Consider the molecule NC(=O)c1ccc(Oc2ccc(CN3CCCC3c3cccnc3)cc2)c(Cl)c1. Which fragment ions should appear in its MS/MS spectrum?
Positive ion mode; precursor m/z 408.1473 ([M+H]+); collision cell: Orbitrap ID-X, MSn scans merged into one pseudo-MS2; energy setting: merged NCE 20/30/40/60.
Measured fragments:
mz,intensity,formula
260.0475,100,C14H11ClNO2+
98.9996,38,C5H4Cl+
152.0621,28,
189.0467,17,C12H10Cl+
153.0699,13,
154.0777,12,
107.0492,11,C7H7O+
408.1477,10,C23H23ClN3O2+
